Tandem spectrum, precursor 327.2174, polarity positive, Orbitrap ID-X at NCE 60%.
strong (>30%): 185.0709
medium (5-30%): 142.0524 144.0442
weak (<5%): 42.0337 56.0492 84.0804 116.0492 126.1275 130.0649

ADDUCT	[M+H]+
NEUTRAL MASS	326.2107
FRAGMENTS	185.0709 C11H9N2O+; 142.0524 C9H6N2+; 84.0804 C5H10N+
FORMULA	C19H26N4O
SMILES	c1cccc(-c2nn(C)cc2C(=O)NC2CCN(C(C)C)CC2)c1
